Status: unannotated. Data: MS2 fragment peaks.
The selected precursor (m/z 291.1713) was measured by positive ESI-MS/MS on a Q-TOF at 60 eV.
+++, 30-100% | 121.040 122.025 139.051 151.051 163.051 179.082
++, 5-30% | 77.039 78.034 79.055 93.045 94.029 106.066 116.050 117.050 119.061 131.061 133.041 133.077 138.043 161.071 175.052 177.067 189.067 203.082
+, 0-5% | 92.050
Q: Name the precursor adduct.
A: [M+H]+
Q: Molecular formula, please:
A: C16H22N2O3
Q: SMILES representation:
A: CC1CN(c2ccc(C(=O)OC3CCC3)cn2)CC(C)O1
